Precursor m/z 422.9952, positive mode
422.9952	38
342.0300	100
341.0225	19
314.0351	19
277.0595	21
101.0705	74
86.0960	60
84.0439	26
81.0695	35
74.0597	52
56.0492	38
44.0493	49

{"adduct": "[M+H]+", "formula": "C16H10N2O8S2", "fragments": "342.0300 C16H10N2O5S+; 341.0225 C16H9N2O5S+; 314.0351 C15H10N2O4S+", "name": "Indigotindisulfonic acid", "smiles": "O=C1C(c2[nH]c3ccc(S(=O)(=O)O)cc3c2O)=Nc2ccc(S(=O)(=O)O)cc21", "instrument": "Orbitrap ID-X", "collision_energy": "NCE 45%"}
